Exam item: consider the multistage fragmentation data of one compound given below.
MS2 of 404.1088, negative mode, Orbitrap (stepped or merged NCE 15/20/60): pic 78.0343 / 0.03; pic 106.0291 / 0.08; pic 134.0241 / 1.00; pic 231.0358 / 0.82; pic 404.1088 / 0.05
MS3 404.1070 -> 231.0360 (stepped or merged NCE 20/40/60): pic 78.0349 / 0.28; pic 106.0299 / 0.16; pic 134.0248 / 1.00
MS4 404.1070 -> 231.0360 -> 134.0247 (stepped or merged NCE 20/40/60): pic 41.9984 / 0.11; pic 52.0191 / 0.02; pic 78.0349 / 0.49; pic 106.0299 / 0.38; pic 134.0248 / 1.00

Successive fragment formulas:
C22H18N3O3S- -(C10H9N2O)-> C12H9NO2S- -(C5H5S)-> C7H4NO2-
ADDUCT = [M-H]-
FORMULA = C22H19N3O3S
SMILES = c1(OCc2nnc(-c3ccccc3C)o2)ccc(NC(=O)Cc2cccs2)cc1
NAME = N-(4-{[5-(2-METHYLPHENYL)-1,3,4-OXADIAZOL-2-YL]METHOXY}PHENYL)-2-(THIOPHEN-2-YL)ACETAMIDE
